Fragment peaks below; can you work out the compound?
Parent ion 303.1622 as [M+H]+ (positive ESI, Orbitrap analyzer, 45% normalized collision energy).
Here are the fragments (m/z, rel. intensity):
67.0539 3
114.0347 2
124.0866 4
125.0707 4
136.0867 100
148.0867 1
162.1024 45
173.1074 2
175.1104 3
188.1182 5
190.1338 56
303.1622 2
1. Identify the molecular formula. C16H19FN4O
2. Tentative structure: Cc1cc(C)nc(N2CCC(COc3ccc(F)cn3)C2)n1
